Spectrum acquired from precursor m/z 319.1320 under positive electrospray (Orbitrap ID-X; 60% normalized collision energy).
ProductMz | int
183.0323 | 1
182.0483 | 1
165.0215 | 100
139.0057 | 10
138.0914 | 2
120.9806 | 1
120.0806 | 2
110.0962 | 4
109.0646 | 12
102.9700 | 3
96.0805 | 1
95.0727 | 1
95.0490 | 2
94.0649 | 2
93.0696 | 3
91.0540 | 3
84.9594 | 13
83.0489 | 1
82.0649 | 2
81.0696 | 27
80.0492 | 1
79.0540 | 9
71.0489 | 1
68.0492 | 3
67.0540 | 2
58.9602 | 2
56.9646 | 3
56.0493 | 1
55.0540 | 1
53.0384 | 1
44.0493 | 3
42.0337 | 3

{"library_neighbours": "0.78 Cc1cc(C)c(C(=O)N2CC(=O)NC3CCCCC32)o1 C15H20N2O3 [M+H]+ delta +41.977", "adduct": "[M+H]+", "formula": "C16H19ClN4O", "smiles": "C1CC2(CCN1)CC2C(=O)NCc1cn2cc(Cl)ccc2n1"}
